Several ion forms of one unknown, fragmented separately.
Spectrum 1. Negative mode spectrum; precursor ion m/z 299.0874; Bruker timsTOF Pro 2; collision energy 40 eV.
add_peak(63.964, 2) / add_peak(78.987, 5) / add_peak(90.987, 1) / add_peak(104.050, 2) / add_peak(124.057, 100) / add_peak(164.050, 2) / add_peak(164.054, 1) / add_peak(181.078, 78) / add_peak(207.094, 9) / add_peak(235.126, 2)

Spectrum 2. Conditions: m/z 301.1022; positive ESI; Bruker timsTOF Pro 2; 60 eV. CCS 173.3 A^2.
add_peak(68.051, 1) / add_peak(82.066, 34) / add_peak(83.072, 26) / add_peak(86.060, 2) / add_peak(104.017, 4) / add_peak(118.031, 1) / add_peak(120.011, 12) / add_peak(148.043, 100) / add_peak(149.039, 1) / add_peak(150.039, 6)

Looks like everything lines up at 300.0947 from 299.0874 as [M-H]-; 300.0949 from 301.1022 as [M+H]+ neutral.
1. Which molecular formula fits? C13H17FN2O3S
2. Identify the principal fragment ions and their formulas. from the [M-H]- precursor, 207.094 C11H12FN2O-; 181.078 C9H10FN2O-; 124.057 C7H7FN-; 78.987 CH3O2S-
3. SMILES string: Cc1ccc(NC(=O)CN2CCS(=O)(=O)CC2)cc1F
